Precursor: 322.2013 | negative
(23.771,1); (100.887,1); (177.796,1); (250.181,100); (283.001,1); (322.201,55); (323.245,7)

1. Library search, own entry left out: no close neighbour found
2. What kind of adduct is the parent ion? [M-H]-
3. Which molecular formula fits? C18H29NO4
4. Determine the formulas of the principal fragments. 250.181 C15H24NO2-
5. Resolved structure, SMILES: O=C(O)CCN(C(=O)C1CC1C1CCCCC1)C1CCOCC1
6. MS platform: Bruker timsTOF Pro 2
7. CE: 20 eV
8. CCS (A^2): 195.5
